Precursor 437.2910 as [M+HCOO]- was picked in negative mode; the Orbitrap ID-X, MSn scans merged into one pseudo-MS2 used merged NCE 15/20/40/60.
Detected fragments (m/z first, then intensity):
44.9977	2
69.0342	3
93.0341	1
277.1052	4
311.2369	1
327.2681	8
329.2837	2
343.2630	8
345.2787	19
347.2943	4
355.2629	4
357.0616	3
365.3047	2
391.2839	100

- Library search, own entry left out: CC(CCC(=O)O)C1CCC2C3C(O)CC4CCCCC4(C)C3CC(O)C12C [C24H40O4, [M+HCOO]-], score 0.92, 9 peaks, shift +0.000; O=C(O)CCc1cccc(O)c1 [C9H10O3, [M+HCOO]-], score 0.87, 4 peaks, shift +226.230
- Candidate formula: C24H40O4
- Annotated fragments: 391.2839 C24H39O4-; 355.2629 C24H35O2-; 347.2943 C23H39O2-; 345.2787 C23H37O2-; 343.2630 C23H35O2-; 327.2681 C23H35O-
- Can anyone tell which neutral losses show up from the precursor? CH2O2 (formic acid from the adduct) to 391.2839
- NP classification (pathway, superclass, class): Terpenoids / Steroids / Cholane steroids
- Identify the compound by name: Deoxycholic acid
- Putative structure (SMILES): CC(CCC(=O)O)C1CCC2C3CCC4CC(O)CCC4(C)C3CC(O)C12C
- Predominant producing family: Hominidae
